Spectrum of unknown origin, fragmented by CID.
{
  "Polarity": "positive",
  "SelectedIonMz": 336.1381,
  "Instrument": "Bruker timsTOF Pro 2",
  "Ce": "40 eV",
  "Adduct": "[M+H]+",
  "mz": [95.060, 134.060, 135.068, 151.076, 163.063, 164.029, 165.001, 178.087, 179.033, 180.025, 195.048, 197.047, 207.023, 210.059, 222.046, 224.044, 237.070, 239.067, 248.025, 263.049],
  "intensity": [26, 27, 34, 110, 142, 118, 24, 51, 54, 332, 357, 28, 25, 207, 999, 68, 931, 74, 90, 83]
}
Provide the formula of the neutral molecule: C16H21N3O3S. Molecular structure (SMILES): COc1ccc(-c2csc(NC(=O)NC(C)(C)C)n2)c(OC)c1. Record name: 3-tert-butyl-1-[4-(2,4-dimethoxyphenyl)-1,3-thiazol-2-yl]urea.
